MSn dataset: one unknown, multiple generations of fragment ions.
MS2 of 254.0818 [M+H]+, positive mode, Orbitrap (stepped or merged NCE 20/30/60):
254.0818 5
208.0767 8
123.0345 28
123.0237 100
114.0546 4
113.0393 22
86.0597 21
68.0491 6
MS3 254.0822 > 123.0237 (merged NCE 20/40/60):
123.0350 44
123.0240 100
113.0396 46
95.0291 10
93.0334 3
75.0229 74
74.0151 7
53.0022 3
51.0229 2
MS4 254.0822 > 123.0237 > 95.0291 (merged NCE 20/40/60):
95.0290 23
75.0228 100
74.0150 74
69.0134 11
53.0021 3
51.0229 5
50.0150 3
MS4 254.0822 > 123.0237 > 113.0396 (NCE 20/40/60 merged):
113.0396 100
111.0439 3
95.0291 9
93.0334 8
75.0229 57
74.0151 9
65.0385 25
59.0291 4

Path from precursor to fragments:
C12H13FNO4+ -(C5H9NO3)-> C7H4FO+ -(CO)-> C6H4F+
{"formula": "C12H12FNO4", "smiles": "O=C(O)C1CC(O)CN1C(=O)c1ccc(F)cc1"}
